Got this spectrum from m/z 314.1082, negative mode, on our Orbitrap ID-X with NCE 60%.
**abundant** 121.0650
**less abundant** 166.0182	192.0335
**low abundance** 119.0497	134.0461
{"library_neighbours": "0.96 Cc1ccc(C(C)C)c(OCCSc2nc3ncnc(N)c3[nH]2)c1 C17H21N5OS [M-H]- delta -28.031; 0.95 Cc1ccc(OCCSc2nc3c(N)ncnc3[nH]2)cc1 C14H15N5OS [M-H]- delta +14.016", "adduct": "[M-H]-", "formula": "C15H17N5OS", "smiles": "Cc1ccc(OCCSc2nc3ncnc(N)c3[nH]2)cc1C", "name": "8-{[2-(3,4-dimethylphenoxy)ethyl]sulfanyl}-9H-purin-6-ylamine"}
